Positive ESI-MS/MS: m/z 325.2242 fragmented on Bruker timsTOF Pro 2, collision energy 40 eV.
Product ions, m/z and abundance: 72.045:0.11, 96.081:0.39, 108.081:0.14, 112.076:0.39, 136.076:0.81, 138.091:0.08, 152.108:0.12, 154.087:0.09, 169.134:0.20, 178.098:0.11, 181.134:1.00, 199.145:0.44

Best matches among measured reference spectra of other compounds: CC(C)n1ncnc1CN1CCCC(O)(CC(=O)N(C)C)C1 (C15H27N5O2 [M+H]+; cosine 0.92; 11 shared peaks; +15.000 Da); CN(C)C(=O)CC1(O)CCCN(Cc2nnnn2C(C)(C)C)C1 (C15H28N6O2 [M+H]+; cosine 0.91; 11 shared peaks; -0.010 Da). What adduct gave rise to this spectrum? [M+H]+. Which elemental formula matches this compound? C16H28N4O3. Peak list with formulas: 199.145 C10H19N2O2+, 181.134 C10H17N2O+, 136.076 C8H10NO+, 112.076 C6H10NO+, 96.081 C6H10N+. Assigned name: 2-(3-hydroxy-1-{[3-(2-methylpropyl)-1,2,4-oxadiazol-5-yl]methyl}piperidin-3-yl)-N,N-dimethylacetamide. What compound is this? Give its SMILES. CC(C)Cc1noc(CN2CCCC(O)(CC(=O)N(C)C)C2)n1.
